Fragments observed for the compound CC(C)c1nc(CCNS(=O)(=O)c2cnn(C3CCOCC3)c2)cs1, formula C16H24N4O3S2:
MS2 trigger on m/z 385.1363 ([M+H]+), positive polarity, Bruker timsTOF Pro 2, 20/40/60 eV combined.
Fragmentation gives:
130.9919:13 139.0461:12 140.0529:30 142.0650:8 154.0695:24 215.0490:10 233.0419:39 385.1373:100
